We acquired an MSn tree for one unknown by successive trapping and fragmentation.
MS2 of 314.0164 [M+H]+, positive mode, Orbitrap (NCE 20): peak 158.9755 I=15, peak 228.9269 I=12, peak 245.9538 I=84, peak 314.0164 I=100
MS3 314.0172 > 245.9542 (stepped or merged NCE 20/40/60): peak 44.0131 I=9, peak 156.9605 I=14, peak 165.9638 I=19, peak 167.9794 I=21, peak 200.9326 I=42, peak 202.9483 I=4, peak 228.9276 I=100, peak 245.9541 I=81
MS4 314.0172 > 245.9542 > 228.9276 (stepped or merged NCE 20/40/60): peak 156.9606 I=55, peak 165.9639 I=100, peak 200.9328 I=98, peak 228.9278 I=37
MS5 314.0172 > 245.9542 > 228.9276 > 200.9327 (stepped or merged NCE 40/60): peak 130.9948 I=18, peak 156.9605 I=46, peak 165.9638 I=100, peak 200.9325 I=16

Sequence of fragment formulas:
C14H14Cl2NOS+ -(C5H8)-> C9H6Cl2NOS+ -(H3N)-> C9H3Cl2OS+ -(CO)-> C8H3Cl2S+
Question: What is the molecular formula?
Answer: C14H13Cl2NOS
Question: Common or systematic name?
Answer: 3,6-dichloro-N-cyclopentyl-1-benzothiophene-2-carboxamide
Question: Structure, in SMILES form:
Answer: O=C(NC1CCCC1)c1sc2cc(Cl)ccc2c1Cl
